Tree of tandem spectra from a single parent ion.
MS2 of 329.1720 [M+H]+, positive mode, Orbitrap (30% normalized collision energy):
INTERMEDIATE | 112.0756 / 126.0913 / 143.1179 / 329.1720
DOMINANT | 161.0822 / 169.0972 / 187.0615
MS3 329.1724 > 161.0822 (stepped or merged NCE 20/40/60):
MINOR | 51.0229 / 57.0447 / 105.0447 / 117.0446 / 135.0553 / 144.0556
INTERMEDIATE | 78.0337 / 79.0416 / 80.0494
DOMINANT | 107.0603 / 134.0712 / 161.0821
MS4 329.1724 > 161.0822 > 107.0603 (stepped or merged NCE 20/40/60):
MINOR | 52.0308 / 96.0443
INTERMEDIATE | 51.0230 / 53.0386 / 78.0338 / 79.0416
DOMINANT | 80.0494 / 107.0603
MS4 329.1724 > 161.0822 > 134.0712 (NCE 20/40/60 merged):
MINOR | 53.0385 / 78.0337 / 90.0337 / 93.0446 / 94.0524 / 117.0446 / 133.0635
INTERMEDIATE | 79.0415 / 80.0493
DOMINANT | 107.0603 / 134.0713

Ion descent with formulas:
C16H21N6O2+ -(C8H12N2O2)-> C8H9N4+ -(C2H2N2)-> C6H7N2+
C16H21N6O2+ -(C8H12N2O2)-> C8H9N4+ -(CHN)-> C7H8N3+
FORMULA	C16H20N6O2
SMILES	CN1CC(CCNC(=O)Nc2cnn(-c3ccncc3)c2)CC1=O
